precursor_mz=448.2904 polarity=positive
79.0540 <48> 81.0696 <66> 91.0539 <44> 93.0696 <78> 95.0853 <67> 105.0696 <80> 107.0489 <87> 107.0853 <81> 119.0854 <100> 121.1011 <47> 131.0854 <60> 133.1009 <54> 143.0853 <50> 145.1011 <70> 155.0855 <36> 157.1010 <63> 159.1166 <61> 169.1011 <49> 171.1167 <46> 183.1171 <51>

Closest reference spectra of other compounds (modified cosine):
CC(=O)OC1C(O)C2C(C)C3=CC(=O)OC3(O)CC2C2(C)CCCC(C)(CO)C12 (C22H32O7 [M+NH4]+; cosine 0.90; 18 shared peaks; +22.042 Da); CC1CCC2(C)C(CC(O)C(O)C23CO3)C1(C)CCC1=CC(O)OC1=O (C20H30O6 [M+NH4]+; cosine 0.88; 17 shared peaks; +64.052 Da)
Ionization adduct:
[M+NH4]+
Neutral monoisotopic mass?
430.2567
Composition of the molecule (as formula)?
C22H38O8
Can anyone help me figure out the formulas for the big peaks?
145.1011 C11H13+, 119.0854 C9H11+, 107.0853 C8H11+, 107.0489 C7H7O+, 105.0696 C8H9+, 95.0853 C7H11+, 93.0696 C7H9+, 81.0696 C6H9+
Any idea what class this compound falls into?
Organic oxygen compounds > Organooxygen compounds > Carbohydrates and carbohydrate conjugates
Please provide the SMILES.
CC1(CCC2(O)C(OC)OC(OC)C2O)C(C)CCC2(C)C1CC(O)C(O)C21CO1
MS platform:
Orbitrap ID-X
CE:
NCE 60
